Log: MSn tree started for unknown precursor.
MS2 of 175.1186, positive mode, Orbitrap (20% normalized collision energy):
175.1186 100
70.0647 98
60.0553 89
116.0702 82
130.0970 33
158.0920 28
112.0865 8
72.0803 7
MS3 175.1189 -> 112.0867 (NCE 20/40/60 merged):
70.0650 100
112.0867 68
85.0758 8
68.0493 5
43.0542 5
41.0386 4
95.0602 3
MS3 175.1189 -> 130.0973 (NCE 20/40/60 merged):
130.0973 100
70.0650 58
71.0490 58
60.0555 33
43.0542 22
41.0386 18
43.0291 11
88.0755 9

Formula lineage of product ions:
C6H15N4O2+ -(CH5NO2)-> C5H10N3+
C6H15N4O2+ -(CH3NO)-> C5H12N3O+
Precursor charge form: [M+H]+
Suggest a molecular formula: C6H14N4O2
Which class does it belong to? Organic acids and derivatives > Carboxylic acids and derivatives > Amino acids, peptides, and analogues
What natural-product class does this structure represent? Amino acids and Peptides; Small peptides; Aminoacids
Title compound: Arginine
Elucidated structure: NC(N)=NCCCC(N)C(=O)O
Occurs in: Caenorhabditis elegans, Streptomyces clavuligerus, Pinus ponderosa and others
